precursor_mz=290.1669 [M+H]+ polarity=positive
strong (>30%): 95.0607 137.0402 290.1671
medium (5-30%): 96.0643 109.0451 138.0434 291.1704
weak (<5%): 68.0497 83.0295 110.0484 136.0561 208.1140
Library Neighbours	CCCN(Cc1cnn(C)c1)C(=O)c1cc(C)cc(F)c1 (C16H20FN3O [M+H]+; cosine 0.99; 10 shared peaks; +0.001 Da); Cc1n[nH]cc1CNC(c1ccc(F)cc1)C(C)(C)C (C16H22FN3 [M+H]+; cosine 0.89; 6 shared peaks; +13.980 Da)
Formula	C16H20FN3O
Fragments	137.0402 C8H6FO+, 109.0451 C7H6F+, 95.0607 C5H7N2+
Diagnostic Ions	109.0451 = fluorobenzyl
Smiles	CCCN(Cc1cnn(C)c1)C(=O)c1cccc(C)c1F
Name	2-fluoro-3-methyl-N-[(1-methyl-1H-pyrazol-4-yl)methyl]-N-propylbenzamide
Instrument	Bruker timsTOF Pro 2
Collision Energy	stepped 20/40/60 eV
Ccs	173.6
